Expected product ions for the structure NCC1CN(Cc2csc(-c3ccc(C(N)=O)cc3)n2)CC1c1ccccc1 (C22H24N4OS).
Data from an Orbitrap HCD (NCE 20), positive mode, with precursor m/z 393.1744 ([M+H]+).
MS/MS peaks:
```
  (393.1742 : 100) "C22H25N4OS+"
  (376.1479 : 4) "C22H22N3OS+"
  (217.0431 : 8) "C11H9N2OS+"
  (158.0961 : 2) "C11H12N+"
```
